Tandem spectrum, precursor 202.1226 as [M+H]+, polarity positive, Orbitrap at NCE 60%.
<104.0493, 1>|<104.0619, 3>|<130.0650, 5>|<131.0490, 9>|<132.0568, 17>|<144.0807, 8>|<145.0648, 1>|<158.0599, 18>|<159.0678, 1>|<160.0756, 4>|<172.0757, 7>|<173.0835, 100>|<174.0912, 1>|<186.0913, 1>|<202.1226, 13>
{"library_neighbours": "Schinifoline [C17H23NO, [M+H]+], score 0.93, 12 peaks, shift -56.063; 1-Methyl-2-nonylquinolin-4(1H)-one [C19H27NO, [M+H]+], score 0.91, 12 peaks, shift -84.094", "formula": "C13H15NO", "fragments": "173.0835 C11H11NO+; 172.0757 C11H10NO+; 158.0599 C10H8NO+; 144.0807 C10H10N+; 130.0650 C9H8N+", "class": "Organoheterocyclic compounds > Quinolines and derivatives", "groups": "benzene ring; pyridine", "smiles": "CCCc1cc(=O)c2ccccc2n1C", "name": "Leptomerine", "main_family": "Rutaceae"}
